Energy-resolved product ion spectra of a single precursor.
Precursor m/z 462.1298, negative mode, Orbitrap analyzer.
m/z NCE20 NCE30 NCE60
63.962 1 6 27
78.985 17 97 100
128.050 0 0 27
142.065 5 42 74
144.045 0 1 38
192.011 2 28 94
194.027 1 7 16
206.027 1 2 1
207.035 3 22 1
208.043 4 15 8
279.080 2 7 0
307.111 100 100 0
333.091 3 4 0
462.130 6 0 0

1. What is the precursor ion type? [M-H]-
2. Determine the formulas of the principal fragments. 78.985 CH3O2S-; 63.962 O2S-
3. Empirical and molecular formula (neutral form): C22H23F2N3O4S
4. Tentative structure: CCN(CC)C(=O)Cn1cc(S(=O)(=O)CC(=O)Nc2ccc(F)cc2F)c2ccccc21
